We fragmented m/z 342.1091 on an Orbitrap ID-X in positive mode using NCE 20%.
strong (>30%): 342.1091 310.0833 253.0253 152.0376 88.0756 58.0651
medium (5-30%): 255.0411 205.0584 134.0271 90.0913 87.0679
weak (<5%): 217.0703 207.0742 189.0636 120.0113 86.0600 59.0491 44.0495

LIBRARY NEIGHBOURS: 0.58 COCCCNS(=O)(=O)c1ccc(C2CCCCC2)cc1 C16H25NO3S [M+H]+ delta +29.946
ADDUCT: [M+H]+
NEUTRAL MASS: 341.1021
FORMULA: C12H18F3N3O3S
FRAGMENTS: 310.0833 C11H15F3N3O2S+, 255.0411 C8H10F3N2O2S+, 253.0253 C8H8F3N2O2S+, 152.0376 C4H10NO3S+, 134.0271 C4H8NO2S+, 88.0756 C4H10NO+, 87.0679 C4H9NO+, 58.0651 C3H8N+
NEUTRAL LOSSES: CH4O (methanol) to 310.0833
GROUPS: methoxy; sulfonamide; pyridine; trifluoromethyl
SMILES: CCNc1ncc(S(=O)(=O)N(C)CCOC)cc1C(F)(F)F
